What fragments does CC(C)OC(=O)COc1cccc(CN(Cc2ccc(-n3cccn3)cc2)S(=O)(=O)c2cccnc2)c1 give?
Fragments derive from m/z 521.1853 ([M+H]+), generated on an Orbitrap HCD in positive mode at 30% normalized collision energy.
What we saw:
157.0762	100 (C10H9N2+)
165.0550	89 (C9H9O3+)
192.0659	20
207.1018	5 (C12H15O3+)
335.0711	12
336.1354	4 (C19H18N3O3+)
433.1358	5
479.1401	15 (C24H23N4O5S+)
